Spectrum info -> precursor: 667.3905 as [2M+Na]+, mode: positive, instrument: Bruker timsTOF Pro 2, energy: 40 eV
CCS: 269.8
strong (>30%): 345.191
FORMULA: C16H26N4O3
